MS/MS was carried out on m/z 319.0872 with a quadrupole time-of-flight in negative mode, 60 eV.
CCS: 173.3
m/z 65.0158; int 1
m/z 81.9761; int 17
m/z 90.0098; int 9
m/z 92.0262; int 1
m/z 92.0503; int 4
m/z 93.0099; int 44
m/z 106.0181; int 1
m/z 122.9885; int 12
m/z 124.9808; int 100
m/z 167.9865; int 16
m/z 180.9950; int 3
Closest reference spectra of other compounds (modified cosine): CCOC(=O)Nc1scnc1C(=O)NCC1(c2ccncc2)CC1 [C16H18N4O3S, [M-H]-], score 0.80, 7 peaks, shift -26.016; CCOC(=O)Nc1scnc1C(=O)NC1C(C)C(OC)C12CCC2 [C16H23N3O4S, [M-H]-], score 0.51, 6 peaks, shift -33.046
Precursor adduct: [M-H]-
MolecularFormula: C14H16N4O3S
Peak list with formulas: 167.9865 C5H2N3O2S-, 124.9808 C4HN2OS-, 92.0503 C6H6N-, 81.9761 C3NS-
Report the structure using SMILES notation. c1cncc(CCNC(=O)c2ncsc2NC(=O)OCC)c1
